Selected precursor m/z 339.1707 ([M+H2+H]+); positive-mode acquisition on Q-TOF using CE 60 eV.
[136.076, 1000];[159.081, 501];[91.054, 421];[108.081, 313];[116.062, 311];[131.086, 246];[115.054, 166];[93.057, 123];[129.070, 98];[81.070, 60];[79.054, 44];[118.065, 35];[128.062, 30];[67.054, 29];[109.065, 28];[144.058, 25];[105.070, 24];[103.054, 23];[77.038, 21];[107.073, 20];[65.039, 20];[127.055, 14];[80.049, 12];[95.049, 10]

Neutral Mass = 336.1474
Formula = C20H20N2O3
Precursor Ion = C20H23N2O3+
Fragments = 136.076 C8H10NO+; 131.086 C10H11+; 129.070 C10H9+; 116.062 C9H8+; 115.054 C9H7+; 108.081 C7H10N+; 91.054 C7H7+; 81.070 C6H9+
Smiles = C(C)C(NC(=O)c1c[nH]c(=O)c2ccccc12)c1ccc(OC)cc1
Name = N-[1-(4-methoxyphenyl)propyl]-1-oxo-1,2-dihydroisoquinoline-4-carboxamide
